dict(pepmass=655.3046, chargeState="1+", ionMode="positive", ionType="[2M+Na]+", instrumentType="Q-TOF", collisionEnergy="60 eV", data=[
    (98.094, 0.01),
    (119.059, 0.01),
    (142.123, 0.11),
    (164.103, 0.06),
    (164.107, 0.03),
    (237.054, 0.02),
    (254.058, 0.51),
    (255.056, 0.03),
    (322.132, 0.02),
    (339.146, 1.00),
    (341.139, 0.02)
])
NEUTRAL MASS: 316.1569
FORMULA: C13H24N4O3S
SMILES: Cc1nc(S(=O)(=O)NCC(O)CN2CCCCC2)cn1C
